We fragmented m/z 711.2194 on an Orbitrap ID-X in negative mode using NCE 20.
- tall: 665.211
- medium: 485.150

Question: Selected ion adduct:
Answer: [M+HCOO]-
Question: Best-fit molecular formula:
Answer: C24H42O21
Question: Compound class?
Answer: Carbohydrates and carbohydrate conjugates
Question: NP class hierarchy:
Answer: Carbohydrates; Saccharides
Question: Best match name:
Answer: Nystose
Question: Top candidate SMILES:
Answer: OCC1OC(OC2(COC3(COC4(CO)OC(CO)C(O)C4O)OC(CO)C(O)C3O)OC(CO)C(O)C2O)C(O)C(O)C1O
Question: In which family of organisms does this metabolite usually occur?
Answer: Asteraceae
